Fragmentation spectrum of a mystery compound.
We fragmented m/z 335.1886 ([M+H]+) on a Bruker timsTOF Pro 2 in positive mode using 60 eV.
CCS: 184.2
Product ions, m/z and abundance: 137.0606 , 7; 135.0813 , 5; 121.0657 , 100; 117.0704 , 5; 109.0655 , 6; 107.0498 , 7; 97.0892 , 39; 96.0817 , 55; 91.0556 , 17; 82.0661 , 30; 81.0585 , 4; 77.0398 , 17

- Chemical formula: C17H23FN4O2
- Candidate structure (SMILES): COc1ccc(OC2CCN(Cc3ncnn3CCF)CC2)cc1
